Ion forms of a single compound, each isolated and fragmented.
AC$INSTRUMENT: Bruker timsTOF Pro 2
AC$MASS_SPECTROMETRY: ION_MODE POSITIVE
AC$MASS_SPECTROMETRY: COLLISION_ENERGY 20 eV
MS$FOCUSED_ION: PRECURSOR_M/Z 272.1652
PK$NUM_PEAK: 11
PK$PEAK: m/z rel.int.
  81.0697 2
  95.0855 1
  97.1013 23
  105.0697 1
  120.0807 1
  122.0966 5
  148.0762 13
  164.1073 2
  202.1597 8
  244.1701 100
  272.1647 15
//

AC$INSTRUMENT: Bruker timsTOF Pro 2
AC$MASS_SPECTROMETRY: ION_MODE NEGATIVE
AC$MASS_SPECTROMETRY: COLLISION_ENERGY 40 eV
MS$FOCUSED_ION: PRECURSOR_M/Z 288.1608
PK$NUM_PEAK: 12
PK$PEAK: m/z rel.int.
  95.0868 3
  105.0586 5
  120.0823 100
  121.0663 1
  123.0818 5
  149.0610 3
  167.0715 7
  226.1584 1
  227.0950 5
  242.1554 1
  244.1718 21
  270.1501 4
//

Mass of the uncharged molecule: 289.1685 from 272.1652 as [M+H-H2O]+, 289.1681 from 288.1608 as [M-H]-.
FORMULA	C17H23NO3
FRAGMENTS	from the [M+H-H2O]+ precursor, 244.1701 C16H22NO+; 202.1597 C14H20N+; 148.0762 C9H10NO+; 122.0966 C8H12N+; 97.1013 C7H13+
SMILES	CCc1cccc(NC(=O)CC2(C(=O)O)CCCCC2)c1
